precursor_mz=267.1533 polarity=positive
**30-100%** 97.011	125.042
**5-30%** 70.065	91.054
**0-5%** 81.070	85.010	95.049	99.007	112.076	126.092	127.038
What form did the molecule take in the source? [M+H]+
Q: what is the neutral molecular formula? C14H22N2OS
Identify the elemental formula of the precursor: C14H23N2OS+
Can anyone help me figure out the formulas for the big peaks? 125.042 C7H9S+; 97.011 C5H5S+; 70.065 C4H8N+
RDBE: 5
What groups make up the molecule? amide, primary amine, thiophene
Structure, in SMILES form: CC(Cc1cccs1)N(C)C(=O)CC1(N)CCC1
MS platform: Bruker timsTOF Pro 2
Energy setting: 40 eV
Collision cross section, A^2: 160.0
